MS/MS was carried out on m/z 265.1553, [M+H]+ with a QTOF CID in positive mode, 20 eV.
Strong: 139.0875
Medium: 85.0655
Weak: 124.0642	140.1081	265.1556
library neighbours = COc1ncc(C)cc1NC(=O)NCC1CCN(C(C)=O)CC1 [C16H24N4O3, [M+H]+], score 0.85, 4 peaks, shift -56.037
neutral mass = 264.1474
formula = C14H20N2O3
precursor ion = C14H21N2O3+
fragments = 139.0875 C7H11N2O+, 85.0655 C5H9O+
rdbe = 6
groups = amide, methoxy, pyridine
smiles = COc1cccnc1N(C)C(=O)CC1CCCCO1
